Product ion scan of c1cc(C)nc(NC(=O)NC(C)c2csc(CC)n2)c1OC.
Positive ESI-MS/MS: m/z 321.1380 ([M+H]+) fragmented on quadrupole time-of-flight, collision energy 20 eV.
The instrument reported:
HIGH (above 30% of base peak): 140.053 [C7H10NS+] 165.066 [C8H9N2O2+]
MID (5-30%): 157.080 [C7H13N2S+]
LOW (below 5%): 139.087 [C7H11N2O+] 142.049 182.093 [C8H12N3O2+] 321.138 [C15H21N4O2S+]
CCS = 173.8
